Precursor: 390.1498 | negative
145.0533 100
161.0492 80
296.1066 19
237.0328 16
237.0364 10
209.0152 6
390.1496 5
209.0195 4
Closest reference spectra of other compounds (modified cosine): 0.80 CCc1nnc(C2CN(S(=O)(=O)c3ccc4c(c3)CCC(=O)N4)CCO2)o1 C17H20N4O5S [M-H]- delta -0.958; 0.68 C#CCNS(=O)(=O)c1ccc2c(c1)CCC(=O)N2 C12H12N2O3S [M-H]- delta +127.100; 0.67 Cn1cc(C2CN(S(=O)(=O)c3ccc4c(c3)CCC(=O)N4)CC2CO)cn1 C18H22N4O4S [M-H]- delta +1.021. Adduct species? [M-H]-. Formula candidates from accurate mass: C27H21NO2 (-0.4 ppm), C13H31Cl2N5O2S (-1.2 ppm), C19H25N3O4S (+1.3 ppm), C17H22FN7OS (-5.1 ppm), C13H25ClF3N5O3 (-7.0 ppm); 106 CHNOPSFCl formulas within 10 ppm. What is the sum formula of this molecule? C19H25N3O4S. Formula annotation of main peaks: 296.1066 C13H18N3O3S-; 237.0328 C10H9N2O3S-; 209.0152 C9H7NO3S-; 145.0533 C9H7NO-. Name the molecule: N-[2-(dimethylamino)ethyl]-N-[(5-methylfuran-2-yl)methyl]-2-oxo-1,2,3,4-tetrahydroquinoline-6-sulfonamide. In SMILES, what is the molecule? Cc1ccc(CN(CCN(C)C)S(=O)(=O)c2ccc3c(c2)CCC(=O)N3)o1. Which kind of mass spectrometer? Bruker timsTOF Pro 2. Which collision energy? 40 eV. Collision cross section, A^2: 196.9.
